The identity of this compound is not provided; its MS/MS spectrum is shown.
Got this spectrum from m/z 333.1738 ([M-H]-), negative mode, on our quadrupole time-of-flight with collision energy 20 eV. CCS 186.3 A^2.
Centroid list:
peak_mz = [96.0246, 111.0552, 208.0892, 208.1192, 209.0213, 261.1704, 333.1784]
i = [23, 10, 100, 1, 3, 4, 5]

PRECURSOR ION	C17H22FN4O2-
FORMULA	C17H23FN4O2
GROUPS	amide, urea, pyridine, piperazine, aryl fluoride
NAME	N-cyclohexyl-4-(3-fluoropyridine-4-carbonyl)piperazine-1-carboxamide
SMILES	N1(C(=O)c2ccncc2F)CCN(C(=O)NC2CCCCC2)CC1
